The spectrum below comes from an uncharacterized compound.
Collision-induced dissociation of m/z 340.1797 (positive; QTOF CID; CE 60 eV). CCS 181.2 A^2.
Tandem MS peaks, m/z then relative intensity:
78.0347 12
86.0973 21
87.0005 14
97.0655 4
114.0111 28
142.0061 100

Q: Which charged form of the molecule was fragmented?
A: [M+H]+
Q: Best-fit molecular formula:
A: C17H26ClN3O2
Q: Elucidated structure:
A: C(NC(=O)c1cc(Cl)cn1C)C1(N2CCCCC2)CCOCC1
